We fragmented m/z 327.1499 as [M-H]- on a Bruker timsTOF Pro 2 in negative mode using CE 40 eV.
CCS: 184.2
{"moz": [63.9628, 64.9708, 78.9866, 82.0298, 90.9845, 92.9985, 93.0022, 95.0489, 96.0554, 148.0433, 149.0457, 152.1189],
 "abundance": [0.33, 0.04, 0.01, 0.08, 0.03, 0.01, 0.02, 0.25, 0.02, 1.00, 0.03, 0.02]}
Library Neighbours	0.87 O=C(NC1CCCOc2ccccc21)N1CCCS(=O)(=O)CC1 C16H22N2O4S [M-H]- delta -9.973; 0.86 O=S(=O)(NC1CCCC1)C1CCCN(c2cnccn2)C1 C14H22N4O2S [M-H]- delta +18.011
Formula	C14H24N4O3S
Fragments	148.0433 C5H10NO2S-; 95.0489 C6H7O-; 63.9628 O2S-
Smiles	CCC(C)n1nc(NC(=O)N2CCCS(=O)(=O)CC2)cc1C
